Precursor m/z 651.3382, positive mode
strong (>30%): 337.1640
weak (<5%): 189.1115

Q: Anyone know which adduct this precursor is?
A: [2M+Na]+
Q: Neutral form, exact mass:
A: 314.1743
Q: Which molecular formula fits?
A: C17H22N4O2
Q: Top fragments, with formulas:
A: 337.1640 C17H22N4NaO2+
Q: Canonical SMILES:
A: c1(CC(=O)N2CCCCC2c2n[nH]c(C)n2)ccccc1OC
Q: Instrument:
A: Bruker timsTOF Pro 2
Q: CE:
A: 60 eV
Q: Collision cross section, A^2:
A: 238.6
